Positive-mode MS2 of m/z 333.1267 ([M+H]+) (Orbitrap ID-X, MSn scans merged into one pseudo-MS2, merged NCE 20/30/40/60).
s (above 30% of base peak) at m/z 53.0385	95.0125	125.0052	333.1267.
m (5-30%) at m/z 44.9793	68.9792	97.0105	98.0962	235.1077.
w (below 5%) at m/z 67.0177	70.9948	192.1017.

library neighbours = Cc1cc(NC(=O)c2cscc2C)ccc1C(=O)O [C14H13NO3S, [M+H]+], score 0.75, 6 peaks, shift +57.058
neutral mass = 332.1195
formula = C17H20N2O3S
fragments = 125.0052 C6H5OS+; 95.0125 C5H3O2+; 53.0385 C4H5+
smiles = Cc1csc(C(=O)NCC2CCN(C(=O)c3ccoc3)CC2)c1
